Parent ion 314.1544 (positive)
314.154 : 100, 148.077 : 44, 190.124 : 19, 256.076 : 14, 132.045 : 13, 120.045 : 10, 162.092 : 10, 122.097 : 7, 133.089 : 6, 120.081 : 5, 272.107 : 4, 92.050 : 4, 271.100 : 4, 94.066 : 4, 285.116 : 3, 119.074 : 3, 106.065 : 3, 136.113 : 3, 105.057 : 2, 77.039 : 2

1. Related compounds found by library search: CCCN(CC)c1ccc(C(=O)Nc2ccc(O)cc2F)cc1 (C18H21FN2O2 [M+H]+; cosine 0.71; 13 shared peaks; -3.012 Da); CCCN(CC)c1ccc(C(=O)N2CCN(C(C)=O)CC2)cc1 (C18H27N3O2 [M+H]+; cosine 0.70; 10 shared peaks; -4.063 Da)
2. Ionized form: [M+H]+
3. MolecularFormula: C14H23N3O3S
4. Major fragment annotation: 256.076 C10H14N3O3S+, 190.124 C12H16NO+, 148.077 C9H10NO+, 132.045 C8H6NO+, 120.045 C7H6NO+
5. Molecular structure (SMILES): CCCN(CC)c1ccc(C(=O)NCCS(N)(=O)=O)cc1
6. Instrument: Bruker timsTOF Pro 2
7. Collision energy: 20/40/60 eV combined
